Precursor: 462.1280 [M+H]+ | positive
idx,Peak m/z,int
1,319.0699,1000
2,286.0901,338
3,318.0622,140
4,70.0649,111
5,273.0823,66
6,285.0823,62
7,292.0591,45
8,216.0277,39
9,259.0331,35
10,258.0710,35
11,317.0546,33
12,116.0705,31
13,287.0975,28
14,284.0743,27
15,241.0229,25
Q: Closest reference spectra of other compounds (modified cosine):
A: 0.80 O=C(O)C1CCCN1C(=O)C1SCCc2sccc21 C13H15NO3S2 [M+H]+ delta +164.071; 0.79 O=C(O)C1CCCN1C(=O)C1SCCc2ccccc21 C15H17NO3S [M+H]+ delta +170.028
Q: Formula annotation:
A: C25H20FN3O3S
Q: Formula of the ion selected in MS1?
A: C25H21FN3O3S+
Q: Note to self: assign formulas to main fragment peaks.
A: 319.0699 C19H12FN2S+; 318.0622 C19H11FN2S+; 317.0546 C19H10FN2S+; 292.0591 C18H11FNS+; 273.0823 C18H10FN2+; 258.0710 C18H9FN+; 116.0705 C5H10NO2+; 70.0649 C4H8N+
Q: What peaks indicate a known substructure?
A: 70.0649 = pyrrolinium (proline/pyrrolidine immonium)
Q: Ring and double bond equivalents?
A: 17
Q: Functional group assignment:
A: carboxylic acid, amide, nitrile, thioether, benzene ring, pyridine, pyrrolidine
Q: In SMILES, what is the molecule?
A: N#Cc1c(-c2ccc(F)cc2)cc(-c2ccccc2)nc1SCC(=O)N1CCCC1C(=O)O
Q: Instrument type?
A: Orbitrap ID-X
Q: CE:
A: NCE 60%
